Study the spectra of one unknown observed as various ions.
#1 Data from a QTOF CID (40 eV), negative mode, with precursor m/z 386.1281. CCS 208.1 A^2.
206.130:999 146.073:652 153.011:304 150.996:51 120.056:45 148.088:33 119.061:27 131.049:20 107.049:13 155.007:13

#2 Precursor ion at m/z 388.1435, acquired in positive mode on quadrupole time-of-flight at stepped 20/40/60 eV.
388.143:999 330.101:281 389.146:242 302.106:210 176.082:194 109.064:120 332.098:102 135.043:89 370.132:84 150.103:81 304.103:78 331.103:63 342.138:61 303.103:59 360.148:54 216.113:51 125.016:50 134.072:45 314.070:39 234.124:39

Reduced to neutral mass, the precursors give 387.1354 from 386.1281 as [M-H]-; 387.1362 from 388.1435 as [M+H]+.
Q: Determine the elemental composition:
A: C20H22ClN3O3
Q: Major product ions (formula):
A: from the [M-H]- precursor, 206.130 C11H16N3O-, 153.011 C8H6ClO-, 150.996 C8H4ClO-, 146.073 C8H8N3-, 120.056 C6H6N3-
Q: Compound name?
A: 5-chloro-N-[6-(2,6-dimethylmorpholin-4-yl)pyridin-3-yl]-2,3-dihydro-1-benzofuran-2-carboxamide
Q: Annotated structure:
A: CC1CN(c2ccc(NC(=O)C3Cc4cc(Cl)ccc4O3)cn2)CC(C)O1
